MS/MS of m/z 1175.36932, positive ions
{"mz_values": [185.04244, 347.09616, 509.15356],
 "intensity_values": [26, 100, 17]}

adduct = [M+Na]+
neutral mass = 1152.3803
formula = C42H72O36
groups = alcohol; glycoside
name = 1-Kestoheptaose
smiles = OCC1OC(OC2(COC3(COC4(COC5(COC6(COC7(CO)OC(CO)C(O)C7O)OC(CO)C(O)C6O)OC(CO)C(O)C5O)OC(CO)C(O)C4O)OC(CO)C(O)C3O)OC(CO)C(O)C2O)C(O)C(O)C1O
instrument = Orbitrap ID-X
collision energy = merged NCE 20/45/60
